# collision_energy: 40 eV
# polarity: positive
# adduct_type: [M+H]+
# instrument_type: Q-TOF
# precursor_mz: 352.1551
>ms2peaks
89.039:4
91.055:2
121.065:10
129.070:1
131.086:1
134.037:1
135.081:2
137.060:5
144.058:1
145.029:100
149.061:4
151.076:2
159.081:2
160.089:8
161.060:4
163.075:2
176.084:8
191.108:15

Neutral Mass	351.1471
Fragments	191.108 C12H15O2+; 176.084 C11H12O2+; 160.089 C11H12O+; 145.029 C9H5O2+; 121.065 C8H9O+
Formula	C21H21NO4
Rdbe	12
Groups	amide; methoxy; benzene ring; pyrrolidine; furan
Name	1-(1-benzofuran-2-carbonyl)-2-(2,5-dimethoxyphenyl)pyrrolidine
Smiles	COc1ccc(OC)c(C2CCCN2C(=O)c2cc3ccccc3o2)c1
